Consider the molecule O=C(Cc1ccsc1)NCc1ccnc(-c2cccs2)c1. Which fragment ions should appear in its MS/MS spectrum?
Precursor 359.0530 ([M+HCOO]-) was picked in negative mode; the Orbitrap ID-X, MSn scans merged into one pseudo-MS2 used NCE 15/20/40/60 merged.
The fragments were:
# m/z|int|annotation
44.9976|1000|
215.0282|428|C11H7N2OS-
313.0473|353|C16H13N2OS2-
160.0224|86|C9H6NS-
97.0117|28|C5H5S-
